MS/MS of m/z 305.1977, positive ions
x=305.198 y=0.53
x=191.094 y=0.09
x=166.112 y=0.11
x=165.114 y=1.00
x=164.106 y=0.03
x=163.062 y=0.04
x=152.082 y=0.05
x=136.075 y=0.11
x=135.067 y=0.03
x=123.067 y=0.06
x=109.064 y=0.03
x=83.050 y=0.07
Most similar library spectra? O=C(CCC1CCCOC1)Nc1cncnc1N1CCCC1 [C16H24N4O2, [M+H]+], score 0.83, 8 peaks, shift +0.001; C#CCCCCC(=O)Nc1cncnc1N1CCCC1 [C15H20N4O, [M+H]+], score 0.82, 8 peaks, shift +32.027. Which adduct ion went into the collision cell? [M+H]+. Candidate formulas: C16H24N4O2 (+1.6 ppm), C16H32OS2 (+3.2 ppm), C15H29ClN2O2 (-4.4 ppm), C11H25ClN8 (+4.4 ppm), C9H21FN10O (+6.7 ppm); 12 CHNOPSFCl formulas within 10 ppm. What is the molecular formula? C16H24N4O2. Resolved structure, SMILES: CC(C(=O)Nc1cncnc1N1CCCC1)C1CCOCC1. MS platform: Bruker timsTOF Pro 2. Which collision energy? 40 eV. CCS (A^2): 177.8.
